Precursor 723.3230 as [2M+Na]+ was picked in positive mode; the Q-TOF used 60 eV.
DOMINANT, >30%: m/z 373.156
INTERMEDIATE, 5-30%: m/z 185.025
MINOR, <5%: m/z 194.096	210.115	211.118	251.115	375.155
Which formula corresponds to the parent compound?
C18H26N2O3S
Q: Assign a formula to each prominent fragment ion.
373.156 C18H26N2NaO3S+, 185.025 C6H10NaO3S+
What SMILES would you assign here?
Cc1cccc2c1N(C1CC1)CCN2C(=O)CS(=O)(=O)CC(C)C
